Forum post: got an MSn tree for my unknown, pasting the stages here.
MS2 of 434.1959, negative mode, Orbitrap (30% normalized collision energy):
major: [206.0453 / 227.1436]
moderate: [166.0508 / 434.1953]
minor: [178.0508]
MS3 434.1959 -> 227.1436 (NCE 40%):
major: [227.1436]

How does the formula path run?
C26H28NO5- -(C10H9NO4)-> C16H19O-
adduct: [M-H]-
formula: C26H29NO5
class: Benzene and substituted derivatives / Benzoic acids and derivatives
smiles: C1C2CC3CC1CC(c1ccc(OCC(=O)Nc4cc(C(=O)OC)ccc4O)cc1)(C3)C2
